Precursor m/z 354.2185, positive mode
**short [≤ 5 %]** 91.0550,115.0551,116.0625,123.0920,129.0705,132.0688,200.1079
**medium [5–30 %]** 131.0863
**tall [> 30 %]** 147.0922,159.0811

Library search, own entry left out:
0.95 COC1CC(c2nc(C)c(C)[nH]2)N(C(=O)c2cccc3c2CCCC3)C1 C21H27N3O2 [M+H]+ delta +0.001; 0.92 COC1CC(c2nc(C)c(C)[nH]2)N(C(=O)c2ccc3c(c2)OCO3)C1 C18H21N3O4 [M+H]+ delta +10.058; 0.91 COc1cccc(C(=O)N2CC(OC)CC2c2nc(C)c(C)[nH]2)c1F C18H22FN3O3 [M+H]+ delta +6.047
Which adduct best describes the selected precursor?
[M+H]+
Give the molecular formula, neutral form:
C21H27N3O2
Can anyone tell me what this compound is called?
2-[(2S,4R)-4-methoxy-1-(7-methyl-2,3-dihydro-1H-indene-4-carbonyl)pyrrolidin-2-yl]-4,5-dimethyl-1H-imidazole
Predicted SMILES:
COC1CC(c2nc(C)c(C)[nH]2)N(C(=O)c2ccc(C)c3c2CCC3)C1
Instrument:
Bruker timsTOF Pro 2
Energy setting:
40 eV
CCS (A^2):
190.9
